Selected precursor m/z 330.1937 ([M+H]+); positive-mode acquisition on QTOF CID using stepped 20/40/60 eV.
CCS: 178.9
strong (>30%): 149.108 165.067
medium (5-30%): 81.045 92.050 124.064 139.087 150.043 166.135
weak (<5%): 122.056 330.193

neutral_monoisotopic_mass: 329.1852. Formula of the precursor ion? C17H24N5O2+. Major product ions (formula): 166.135 C9H16N3+, 165.067 C8H9N2O2+, 149.108 C9H13N2+, 92.050 C6H6N+, 81.045 C4H5N2+. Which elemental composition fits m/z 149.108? C9H13N2+. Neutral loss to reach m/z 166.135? C8H8N2O2. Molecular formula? C17H23N5O2. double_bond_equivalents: 9. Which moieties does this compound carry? methoxy; urea; pyridine; pyrazole. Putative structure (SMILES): COc1ccc(C)nc1NC(=O)NCc1ccn(C2CCCC2)n1.
